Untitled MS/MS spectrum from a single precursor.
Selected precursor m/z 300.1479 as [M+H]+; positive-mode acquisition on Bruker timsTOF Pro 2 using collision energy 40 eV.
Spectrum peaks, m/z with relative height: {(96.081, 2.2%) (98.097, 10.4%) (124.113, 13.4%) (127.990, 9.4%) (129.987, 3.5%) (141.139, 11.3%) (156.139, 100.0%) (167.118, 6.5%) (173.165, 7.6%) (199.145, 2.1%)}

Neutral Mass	299.1401
Precursor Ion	C14H23ClN3O2+
Fragments	156.139 C9H18NO+; 141.139 C8H17N2+; 127.990 C5H3ClNO+; 124.113 C8H14N+; 98.097 C6H12N+
Formula	C14H22ClN3O2
Rdbe	5
Groups	amide, methoxy, tertiary amine, piperidine, aryl chloride
Smiles	COCCN1CCC(CNC(=O)c2cc(Cl)c[nH]2)CC1
